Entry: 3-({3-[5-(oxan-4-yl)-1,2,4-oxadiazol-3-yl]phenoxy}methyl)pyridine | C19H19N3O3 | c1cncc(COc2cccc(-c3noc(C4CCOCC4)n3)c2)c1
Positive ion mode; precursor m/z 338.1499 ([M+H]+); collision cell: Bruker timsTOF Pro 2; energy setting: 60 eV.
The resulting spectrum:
strong (>30%): 93.058 [C6H7N+]
medium (5-30%): 92.050 [C6H6N+]
weak (<5%): 65.038 [C5H5+] 67.042
Collision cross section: 174.2
